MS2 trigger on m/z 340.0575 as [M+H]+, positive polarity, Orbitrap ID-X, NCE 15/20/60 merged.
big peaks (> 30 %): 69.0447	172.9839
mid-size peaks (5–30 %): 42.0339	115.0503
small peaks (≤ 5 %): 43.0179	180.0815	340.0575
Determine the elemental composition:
C17H13N3OS2
Assigned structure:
Cc1nnc(SCC(=O)n2c3ccccc3c3ccccc32)s1
Name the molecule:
1-(9H-carbazol-9-yl)-2-[(5-methyl-1,3,4-thiadiazol-2-yl)sulfanyl]ethanone
